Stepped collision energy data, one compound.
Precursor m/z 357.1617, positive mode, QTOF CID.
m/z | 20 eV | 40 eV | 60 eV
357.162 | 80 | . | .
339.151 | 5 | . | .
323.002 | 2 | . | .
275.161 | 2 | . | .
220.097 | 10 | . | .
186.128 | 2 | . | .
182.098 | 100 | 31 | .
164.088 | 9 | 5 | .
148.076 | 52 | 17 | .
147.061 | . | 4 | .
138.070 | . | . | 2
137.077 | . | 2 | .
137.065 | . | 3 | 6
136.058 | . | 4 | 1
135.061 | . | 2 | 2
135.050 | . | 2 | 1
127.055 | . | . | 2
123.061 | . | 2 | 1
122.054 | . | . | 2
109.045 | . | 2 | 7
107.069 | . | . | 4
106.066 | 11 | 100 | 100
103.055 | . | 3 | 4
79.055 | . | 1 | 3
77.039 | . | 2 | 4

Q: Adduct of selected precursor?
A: [M+H]+
Q: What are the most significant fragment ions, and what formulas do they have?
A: 220.097 C12H14NO3+, 182.098 C10H13FNO+, 148.076 C9H10NO+
Q: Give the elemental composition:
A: C20H21FN2O3
Q: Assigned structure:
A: CC(=O)Nc1ccc(CC(=O)N2CCOC(c3ccc(F)cc3)C2)cc1
